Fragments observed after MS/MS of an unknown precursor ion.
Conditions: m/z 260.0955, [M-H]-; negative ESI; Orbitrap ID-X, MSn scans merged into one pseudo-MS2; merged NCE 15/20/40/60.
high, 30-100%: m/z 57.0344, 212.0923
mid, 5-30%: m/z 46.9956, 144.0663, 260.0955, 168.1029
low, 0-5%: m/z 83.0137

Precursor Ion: C11H18NO4S-
Neutral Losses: CH4S (methanethiol) to 212.0923
Formula: C11H19NO4S
Groups: carboxylic acid, amide, thioether, morpholine
Smiles: CSCC(C)C(=O)N1CCOCC1CC(=O)O
